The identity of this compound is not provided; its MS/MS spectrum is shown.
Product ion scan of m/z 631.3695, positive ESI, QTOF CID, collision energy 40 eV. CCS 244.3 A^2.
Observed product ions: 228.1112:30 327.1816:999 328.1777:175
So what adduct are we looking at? [2M+Na]+. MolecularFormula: C16H24N4O2. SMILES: Cc1cnc(N2CCCC(O)(C(=O)N3CCCC3)C2)nc1C.
